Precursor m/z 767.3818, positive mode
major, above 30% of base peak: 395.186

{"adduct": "[2M+Na]+", "formula": "C20H25FN4O2", "instrument": "Bruker timsTOF Pro 2", "collision_energy": "40 eV", "ccs": "276.0"}
